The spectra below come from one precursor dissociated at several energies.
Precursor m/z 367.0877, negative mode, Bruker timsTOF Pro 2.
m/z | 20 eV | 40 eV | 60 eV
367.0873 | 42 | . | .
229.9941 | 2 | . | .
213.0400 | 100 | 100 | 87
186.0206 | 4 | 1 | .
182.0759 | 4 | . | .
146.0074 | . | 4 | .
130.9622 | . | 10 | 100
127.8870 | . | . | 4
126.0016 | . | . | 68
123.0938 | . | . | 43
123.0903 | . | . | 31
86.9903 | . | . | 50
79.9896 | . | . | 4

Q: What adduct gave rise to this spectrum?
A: [M-H]-
Q: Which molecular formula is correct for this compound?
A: C13H19F3N4OS2
Q: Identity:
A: 2-{[5-(cyclohexylamino)-1,3,4-thiadiazol-2-yl]sulfanyl}-N-(2,2,2-trifluoroethyl)propanamide
Q: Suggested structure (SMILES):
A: CC(Sc1nnc(NC2CCCCC2)s1)C(=O)NCC(F)(F)F
